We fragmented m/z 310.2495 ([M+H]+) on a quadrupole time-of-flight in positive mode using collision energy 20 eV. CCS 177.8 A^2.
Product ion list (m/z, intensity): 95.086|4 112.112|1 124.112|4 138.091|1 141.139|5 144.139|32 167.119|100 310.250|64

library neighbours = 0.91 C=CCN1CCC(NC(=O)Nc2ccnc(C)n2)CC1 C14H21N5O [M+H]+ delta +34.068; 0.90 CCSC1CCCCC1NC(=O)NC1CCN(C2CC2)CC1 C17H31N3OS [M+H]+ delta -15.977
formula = C17H31N3O2
fragments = 167.119 C9H15N2O+, 144.139 C8H18NO+, 141.139 C8H17N2+
smiles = COCCC1(CNC(=O)NC2CCN(C3CC3)CC2)CCC1
